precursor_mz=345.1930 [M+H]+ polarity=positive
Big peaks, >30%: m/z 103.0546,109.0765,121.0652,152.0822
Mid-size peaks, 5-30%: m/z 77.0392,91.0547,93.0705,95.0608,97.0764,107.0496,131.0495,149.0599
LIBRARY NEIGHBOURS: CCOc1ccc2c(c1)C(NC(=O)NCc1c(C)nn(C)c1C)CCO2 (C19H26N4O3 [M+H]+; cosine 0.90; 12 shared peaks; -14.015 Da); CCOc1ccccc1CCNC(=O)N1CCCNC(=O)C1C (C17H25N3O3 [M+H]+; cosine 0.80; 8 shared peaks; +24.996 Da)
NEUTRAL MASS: 344.1848
FORMULA: C18H24N4O3
PRECURSOR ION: C18H25N4O3+
FRAGMENTS: 152.0822 C7H10N3O+, 121.0652 C8H9O+, 109.0765 C6H9N2+, 103.0546 C8H7+, 77.0392 C6H5+
DIAGNOSTIC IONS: 91.0547 = benzyl/tropylium, 77.0392 = phenyl
SMILES: CCOc1ccc2c(c1)C(NC(=O)NCc1cc(C)nn1C)CCO2
INSTRUMENT: Bruker timsTOF Pro 2
COLLISION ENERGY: 60 eV
CCS: 174.5
